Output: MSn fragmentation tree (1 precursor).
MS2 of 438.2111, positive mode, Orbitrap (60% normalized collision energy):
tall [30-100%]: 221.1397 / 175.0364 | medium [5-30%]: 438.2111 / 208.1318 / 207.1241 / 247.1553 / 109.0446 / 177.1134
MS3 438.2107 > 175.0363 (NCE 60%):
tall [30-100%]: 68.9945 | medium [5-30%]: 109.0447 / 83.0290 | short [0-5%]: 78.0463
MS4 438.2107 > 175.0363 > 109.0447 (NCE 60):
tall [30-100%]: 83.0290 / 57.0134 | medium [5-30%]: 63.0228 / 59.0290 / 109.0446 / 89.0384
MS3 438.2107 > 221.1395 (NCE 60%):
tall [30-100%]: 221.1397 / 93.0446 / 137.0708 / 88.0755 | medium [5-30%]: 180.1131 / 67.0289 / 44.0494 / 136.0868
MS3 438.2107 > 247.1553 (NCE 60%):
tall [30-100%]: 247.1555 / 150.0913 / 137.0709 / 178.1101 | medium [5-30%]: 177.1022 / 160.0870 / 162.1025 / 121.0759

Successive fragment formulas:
C21H27F3N5O2+ -(C13H21N5O)-> C8H6F3O+
C21H27F3N5O2+ -(C10H10F3NO)-> C11H17N4O+
C21H27F3N5O2+ -(C8H8F3NO)-> C13H19N4O+
Adduct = [M+H]+
Formula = C21H26F3N5O2
Smiles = N1(c2cc(N3CCOCC3)nc(C)n2)CCN(Cc2ccc(OC(F)(F)F)cc2)CC1
Name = 4-[2-methyl-6-(4-{[4-(trifluoromethoxy)phenyl]methyl}piperazin-1-yl)pyrimidin-4-yl]morpholine
